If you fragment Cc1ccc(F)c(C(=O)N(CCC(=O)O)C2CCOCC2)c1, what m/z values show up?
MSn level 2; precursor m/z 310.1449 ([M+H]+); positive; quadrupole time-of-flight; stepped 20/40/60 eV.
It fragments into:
83.029, 73 / 109.045, 276 [C7H6F+] / 114.091, 31 [C6H12NO+] / 137.040, 999 [C8H6FO+] / 166.067, 63 [C9H9FNO+] / 208.077, 231 [C11H11FNO2+] / 226.088, 112 [C11H13FNO3+] / 292.135, 42 [C16H19FNO3+]
CCS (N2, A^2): 167.7
